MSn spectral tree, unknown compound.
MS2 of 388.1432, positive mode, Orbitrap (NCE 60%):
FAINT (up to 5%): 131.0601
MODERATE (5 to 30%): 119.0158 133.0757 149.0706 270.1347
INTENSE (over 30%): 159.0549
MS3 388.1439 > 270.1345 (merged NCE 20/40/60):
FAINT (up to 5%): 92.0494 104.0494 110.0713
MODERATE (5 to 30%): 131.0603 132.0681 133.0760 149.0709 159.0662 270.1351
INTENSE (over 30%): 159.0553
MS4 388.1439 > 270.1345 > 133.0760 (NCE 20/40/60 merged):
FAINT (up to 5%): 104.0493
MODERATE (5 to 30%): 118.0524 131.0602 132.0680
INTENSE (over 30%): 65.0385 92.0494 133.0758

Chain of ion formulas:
C18H22N5O3S+ -(C4H6O2S)-> C14H16N5O+ -(C6H7N3O)-> C8H9N2+
{"adduct": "[M+H]+", "formula": "C18H21N5O3S", "smiles": "Cc1nn(C2CCS(=O)(=O)C2)c(C)c1NC(=O)c1ccc2c(c1)ncn2C"}
